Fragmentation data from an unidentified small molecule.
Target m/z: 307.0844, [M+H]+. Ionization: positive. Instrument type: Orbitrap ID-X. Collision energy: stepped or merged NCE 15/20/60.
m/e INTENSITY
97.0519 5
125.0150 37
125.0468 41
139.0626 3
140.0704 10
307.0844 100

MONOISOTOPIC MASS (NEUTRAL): 306.0771
Give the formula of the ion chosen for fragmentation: C15H16ClN2O3+
Product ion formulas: 140.0704 C7H10NO2+, 125.0150 C7H6Cl+, 97.0519 C5H7NO+
Peak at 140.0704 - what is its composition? C7H10NO2+
Which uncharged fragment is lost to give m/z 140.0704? C8H6ClNO
Characteristic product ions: 125.0150 = chlorobenzyl
Which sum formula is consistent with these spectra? C15H15ClN2O3
IHD? 9
Which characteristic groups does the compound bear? amide, methoxy, benzene ring, pyridine, aryl chloride
Structure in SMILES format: c1c(C(=O)NCc2ccc(Cl)cc2)n(C)cc(OC)c1=O
